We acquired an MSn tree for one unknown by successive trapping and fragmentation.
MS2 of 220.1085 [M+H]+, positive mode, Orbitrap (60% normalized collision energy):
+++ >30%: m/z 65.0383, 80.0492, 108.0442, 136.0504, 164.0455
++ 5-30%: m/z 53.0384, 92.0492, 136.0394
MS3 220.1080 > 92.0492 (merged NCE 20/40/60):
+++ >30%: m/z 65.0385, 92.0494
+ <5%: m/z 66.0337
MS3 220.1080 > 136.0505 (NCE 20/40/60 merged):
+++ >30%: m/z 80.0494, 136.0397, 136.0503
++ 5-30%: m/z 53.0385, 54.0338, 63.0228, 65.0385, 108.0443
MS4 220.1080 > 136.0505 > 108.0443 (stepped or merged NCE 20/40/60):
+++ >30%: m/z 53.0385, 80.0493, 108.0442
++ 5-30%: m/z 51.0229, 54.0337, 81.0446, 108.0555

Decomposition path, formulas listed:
C11H14N3O2+ -(C5H8O)-> C6H6N3O+ -(N2)-> C6H6NO+
Best-fit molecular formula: C11H13N3O2. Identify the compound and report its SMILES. CC(C)Cn1ncc2cc(C(=O)O)cnc21. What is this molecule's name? 1-(2-methylpropyl)-1H-pyrazolo[3,4-b]pyridine-5-carboxylic acid.
